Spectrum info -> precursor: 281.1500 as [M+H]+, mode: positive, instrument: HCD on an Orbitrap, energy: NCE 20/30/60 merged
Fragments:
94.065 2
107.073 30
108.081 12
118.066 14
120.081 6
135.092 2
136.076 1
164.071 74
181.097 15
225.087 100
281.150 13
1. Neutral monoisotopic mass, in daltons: 280.1423
2. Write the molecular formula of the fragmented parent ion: C14H21N2O4+
3. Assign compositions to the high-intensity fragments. 225.087 C10H13N2O4+, 164.071 C9H10NO2+, 107.073 C7H9N+
4. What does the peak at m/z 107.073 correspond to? C7H9N+
5. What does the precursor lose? C4H8 (butene) to 225.087
6. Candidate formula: C14H20N2O4
7. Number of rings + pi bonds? 6
8. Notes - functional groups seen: carboxylic acid; carbamate; pyridine
9. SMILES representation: C(=O)(NC(Cc1ccnc(C)c1)C(=O)O)OC(C)(C)C
